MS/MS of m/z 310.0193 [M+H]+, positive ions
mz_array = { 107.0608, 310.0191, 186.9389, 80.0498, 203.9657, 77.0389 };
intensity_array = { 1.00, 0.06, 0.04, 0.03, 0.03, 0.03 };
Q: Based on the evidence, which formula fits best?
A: C12H12BrN3O2
Q: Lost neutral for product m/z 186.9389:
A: C6H9N3
Q: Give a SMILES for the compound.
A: Cc1cc(Br)oc1C(=O)NCCc1ccnnc1
Q: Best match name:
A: 5-bromo-3-methyl-N-[2-(pyridazin-4-yl)ethyl]furan-2-carboxamide
Q: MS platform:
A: Bruker timsTOF Pro 2
Q: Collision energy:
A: stepped 20/40/60 eV
Q: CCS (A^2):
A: 164.9
